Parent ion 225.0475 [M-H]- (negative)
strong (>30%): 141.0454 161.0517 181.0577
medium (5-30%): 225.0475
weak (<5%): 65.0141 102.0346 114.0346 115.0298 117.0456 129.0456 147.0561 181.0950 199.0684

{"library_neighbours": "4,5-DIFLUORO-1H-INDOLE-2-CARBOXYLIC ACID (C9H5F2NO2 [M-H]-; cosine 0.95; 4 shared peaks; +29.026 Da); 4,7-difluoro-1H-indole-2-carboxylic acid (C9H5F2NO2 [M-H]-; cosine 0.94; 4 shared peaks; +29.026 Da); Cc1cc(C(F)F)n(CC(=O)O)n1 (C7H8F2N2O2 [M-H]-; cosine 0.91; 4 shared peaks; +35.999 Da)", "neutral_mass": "226.0554", "candidate_formulas": "C15H11Cl (-0.7 ppm), C7H15ClN2O2S (+2.2 ppm), C10H8F2N2O2 (-2.7 ppm); 8 CHNOPSFCl formulas within 5 ppm", "formula": "C10H8F2N2O2", "fragments": "181.0577 C9H7F2N2-, 161.0517 C9H6FN2-, 141.0454 C9H5N2-", "neutral_losses": "CO2 (carbon dioxide) to 181.0577", "smiles": "Cn1c(C(F)(F)C(=O)O)nc2ccccc21", "instrument": "Orbitrap ID-X", "collision_energy": "NCE 15/20/60 merged"}
